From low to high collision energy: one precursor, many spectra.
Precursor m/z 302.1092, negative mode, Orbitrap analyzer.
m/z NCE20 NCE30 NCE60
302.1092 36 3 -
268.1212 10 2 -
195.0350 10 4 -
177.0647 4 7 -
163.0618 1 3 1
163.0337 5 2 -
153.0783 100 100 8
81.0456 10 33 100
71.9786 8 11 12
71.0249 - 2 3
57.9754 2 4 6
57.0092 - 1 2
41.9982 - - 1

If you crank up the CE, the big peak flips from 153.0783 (C6H9N4O-) to 81.0456 (C4H5N2-).
Adduct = [M-H]-
Fragments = 195.0350 C7H7N4OS-; 153.0783 C6H9N4O-; 81.0456 C4H5N2-; 71.9786 CN2S-
Formula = C14H17N5OS
Smiles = Cc1ccn(CC(=O)NNC(=S)NCc2ccccc2)n1
